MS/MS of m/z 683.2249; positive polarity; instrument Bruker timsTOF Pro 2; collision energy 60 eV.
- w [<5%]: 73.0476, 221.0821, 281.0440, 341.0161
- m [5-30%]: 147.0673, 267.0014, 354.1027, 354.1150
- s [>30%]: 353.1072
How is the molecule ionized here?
[2M+Na]+
Enter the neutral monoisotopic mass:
330.1180
Q: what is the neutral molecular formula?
C18H16F2N2O2
Resolved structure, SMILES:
CN1C(=O)CCN(C(=O)Cc2cccc(F)c2F)c2ccccc21
